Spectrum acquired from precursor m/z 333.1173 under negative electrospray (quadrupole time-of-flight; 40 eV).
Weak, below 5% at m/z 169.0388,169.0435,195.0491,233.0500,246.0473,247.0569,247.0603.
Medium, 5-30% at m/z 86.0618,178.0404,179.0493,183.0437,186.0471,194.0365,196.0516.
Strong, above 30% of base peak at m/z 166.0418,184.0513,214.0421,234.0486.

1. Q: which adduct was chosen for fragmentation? [M-H]-
2. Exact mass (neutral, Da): 334.1241
3. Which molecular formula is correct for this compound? C16H16F2N4O2
4. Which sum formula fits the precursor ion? C16H15F2N4O2-
5. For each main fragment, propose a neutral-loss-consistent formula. 234.0486 C11H6F2N3O-; 214.0421 C11H5FN3O-; 184.0513 C10H6N3O-
6. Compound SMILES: C(F)(F)Oc1ccc2ncc(C#N)c(NCCC(=O)N(C)C)c2c1
